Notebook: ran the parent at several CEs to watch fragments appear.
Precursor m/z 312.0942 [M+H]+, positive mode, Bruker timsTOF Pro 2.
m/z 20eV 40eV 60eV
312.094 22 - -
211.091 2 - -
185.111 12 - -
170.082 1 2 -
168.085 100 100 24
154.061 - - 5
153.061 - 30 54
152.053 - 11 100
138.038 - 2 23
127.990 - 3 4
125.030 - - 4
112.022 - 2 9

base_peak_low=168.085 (C9H14NS+); base_peak_high=152.053 (C8H10NS+)
Fragments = 185.111 C9H17N2S+; 168.085 C9H14NS+; 153.061 C8H11NS+; 152.053 C8H10NS+; 138.038 C7H8NS+
Formula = C14H18ClN3OS
Smiles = CC(NC(=O)c1cc(Cl)c[nH]1)c1nc(C(C)(C)C)cs1
